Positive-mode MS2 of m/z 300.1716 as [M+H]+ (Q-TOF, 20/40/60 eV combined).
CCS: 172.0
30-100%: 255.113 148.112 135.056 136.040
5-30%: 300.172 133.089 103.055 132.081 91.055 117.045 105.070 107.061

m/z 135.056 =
C7H7N2O+
Give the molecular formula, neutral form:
C17H21N3O2
What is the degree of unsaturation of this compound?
9
Candidate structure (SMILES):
Cc1ccc(C(=O)NC(CN(C)C)c2ccccc2)c(=O)[nH]1
